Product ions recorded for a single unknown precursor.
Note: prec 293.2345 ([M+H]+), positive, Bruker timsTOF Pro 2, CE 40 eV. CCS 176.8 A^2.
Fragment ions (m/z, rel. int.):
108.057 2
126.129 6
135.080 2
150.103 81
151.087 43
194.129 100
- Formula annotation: C16H28N4O
- Can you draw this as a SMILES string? CC(C)c1cc(C(=O)NCCN2CCCCC2C)nn1C
